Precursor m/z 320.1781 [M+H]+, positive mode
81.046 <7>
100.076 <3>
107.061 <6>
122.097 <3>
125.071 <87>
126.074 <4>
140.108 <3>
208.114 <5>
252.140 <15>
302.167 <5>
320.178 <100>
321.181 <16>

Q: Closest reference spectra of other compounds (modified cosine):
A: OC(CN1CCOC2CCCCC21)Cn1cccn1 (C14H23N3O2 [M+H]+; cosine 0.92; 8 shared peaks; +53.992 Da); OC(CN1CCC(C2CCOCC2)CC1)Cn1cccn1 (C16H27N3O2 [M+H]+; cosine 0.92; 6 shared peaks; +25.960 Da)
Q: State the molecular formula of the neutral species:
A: C17H22FN3O2
Q: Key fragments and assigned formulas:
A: 302.167 C17H21FN3O+; 252.140 C14H19FNO2+; 208.114 C12H15FNO+; 125.071 C6H9N2O+
Q: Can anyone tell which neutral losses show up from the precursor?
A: H2O (water) to 302.167
Q: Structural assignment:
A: c1cnn(CC(O)CN2CCC(Oc3ccc(F)cc3)CC2)c1
Q: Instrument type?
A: Bruker timsTOF Pro 2
Q: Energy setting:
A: 20/40/60 eV combined
